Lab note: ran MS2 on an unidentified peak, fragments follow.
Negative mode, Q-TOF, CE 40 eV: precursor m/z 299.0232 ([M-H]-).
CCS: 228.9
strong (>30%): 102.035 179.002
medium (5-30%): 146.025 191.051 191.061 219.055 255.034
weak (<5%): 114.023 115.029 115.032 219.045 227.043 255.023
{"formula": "C15H9ClN2O3", "smiles": "O=C(O)c1ccccc1-c1nnc(-c2ccccc2Cl)o1", "name": "2-[5-(2-chlorophenyl)-1,3,4-oxadiazol-2-yl]benzoic acid"}
